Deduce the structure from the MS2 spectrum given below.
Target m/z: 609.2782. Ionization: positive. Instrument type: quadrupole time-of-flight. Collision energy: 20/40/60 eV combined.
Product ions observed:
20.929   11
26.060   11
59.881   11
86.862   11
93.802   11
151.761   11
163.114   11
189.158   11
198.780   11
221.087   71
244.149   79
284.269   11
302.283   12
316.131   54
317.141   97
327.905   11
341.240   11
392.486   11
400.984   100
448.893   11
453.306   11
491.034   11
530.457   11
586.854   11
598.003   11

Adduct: [2M+Na]+
Formula: C16H23NO2S
Groups: amide, alcohol, thioether, benzene ring
Smiles: CSCC(C)(O)CNC(=O)C1(c2ccccc2)CCC1
